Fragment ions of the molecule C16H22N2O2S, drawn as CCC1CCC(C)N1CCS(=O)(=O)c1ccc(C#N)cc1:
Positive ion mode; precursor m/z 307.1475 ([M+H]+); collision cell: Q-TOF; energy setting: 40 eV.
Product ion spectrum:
70.065 14
72.081 7
84.081 100
97.102 7
98.097 26
102.034 15
112.112 29
126.128 87
140.144 12
165.997 23
182.029 5
194.028 7
211.054 31
237.070 40
251.086 24
307.148 10
CCS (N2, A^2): 172.3
